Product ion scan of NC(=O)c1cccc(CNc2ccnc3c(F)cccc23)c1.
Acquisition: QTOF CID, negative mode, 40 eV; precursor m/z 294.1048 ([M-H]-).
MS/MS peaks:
120.046,0.09 C7H6NO-
146.041,0.40 C9H5FN-
159.038,0.06 C9H4FN2-
160.044,0.12 C9H5FN2-
161.052,1.00 C9H6FN2-
172.042,0.05
235.080,0.02 C16H10FN-
251.099,0.05 C16H12FN2-
Collision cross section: 168.9
